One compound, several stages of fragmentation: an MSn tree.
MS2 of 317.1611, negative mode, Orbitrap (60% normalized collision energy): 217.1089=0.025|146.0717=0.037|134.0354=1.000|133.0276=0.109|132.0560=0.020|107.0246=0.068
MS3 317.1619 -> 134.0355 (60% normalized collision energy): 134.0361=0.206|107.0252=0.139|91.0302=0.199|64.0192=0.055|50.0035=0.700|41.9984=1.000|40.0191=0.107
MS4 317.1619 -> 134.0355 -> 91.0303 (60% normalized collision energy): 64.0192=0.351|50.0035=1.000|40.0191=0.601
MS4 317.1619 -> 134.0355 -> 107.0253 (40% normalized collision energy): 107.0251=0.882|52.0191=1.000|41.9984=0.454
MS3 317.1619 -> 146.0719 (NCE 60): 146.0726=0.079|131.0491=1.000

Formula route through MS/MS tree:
C16H21N4O3- -(C10H17NO2)-> C6H4N3O- -(CHNO)-> C5H3N2-
C16H21N4O3- -(C10H17NO2)-> C6H4N3O- -(CHN)-> C5H3N2O-
C16H21N4O3- -(C8H13NO3)-> C8H8N3-
Question: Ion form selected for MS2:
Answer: [M-H]-
Question: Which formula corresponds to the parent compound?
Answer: C16H22N4O3
Question: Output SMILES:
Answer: CCCOCC(=O)N1CCC(n2c(=O)[nH]c3cccnc32)CC1
